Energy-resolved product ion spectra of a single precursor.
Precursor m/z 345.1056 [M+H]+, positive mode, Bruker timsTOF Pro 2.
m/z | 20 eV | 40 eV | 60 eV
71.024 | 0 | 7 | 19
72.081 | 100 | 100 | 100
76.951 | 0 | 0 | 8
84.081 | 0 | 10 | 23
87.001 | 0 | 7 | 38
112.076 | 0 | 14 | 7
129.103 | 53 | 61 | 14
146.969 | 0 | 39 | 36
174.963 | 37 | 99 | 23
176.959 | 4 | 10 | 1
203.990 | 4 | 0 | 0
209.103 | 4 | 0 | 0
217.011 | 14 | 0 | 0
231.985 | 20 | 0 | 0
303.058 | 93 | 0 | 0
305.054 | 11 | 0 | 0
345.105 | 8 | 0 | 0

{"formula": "C13H20N4O3S2", "smiles": "CC(C)Oc1nnc(SCC(=O)NCC(=O)N2CCCC2)s1"}
